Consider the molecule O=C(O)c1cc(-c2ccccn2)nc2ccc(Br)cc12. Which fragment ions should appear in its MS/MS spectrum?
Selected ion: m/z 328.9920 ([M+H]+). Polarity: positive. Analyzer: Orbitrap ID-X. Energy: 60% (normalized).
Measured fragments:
78.034 5
96.044 23
102.046 8
179.073 4
194.084 15
204.068 13
205.076 60
205.960 6
206.084 100
222.079 8
238.074 11
250.074 19
257.991 3
258.987 7
282.987 48
285.002 36
300.997 14
310.982 5
328.992 68
